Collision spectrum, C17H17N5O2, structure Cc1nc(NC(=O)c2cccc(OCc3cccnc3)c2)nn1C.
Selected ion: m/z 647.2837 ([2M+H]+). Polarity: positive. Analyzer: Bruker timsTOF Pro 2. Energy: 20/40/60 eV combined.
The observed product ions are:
mz|Intensity [%]
184.0755|2
212.0712|78
233.1020|3
279.1249|4
306.1331|12
324.1453|100
